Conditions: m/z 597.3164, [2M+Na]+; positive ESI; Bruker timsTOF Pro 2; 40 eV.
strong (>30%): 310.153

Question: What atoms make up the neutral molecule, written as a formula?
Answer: C16H21N3O2
Question: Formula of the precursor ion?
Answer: C32H42N6NaO4+
Question: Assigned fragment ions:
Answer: 310.153 C16H21N3NaO2+
